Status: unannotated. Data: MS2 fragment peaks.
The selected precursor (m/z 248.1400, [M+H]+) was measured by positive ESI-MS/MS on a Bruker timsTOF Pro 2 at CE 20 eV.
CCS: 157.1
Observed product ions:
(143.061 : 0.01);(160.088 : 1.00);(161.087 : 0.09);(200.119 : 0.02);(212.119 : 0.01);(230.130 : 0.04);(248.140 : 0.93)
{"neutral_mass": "247.1321", "precursor_ion": "C13H18N3O2+", "fragments": "230.130 C13H16N3O+, 160.088 C9H10N3+", "neutral_losses": "H2O (water) to 230.130", "formula": "C13H17N3O2", "rdbe": "7", "groups": "alcohol; benzene ring; pyrimidine", "smiles": "Cc1cccc2c(NC(C)(CO)CO)ncnc12"}
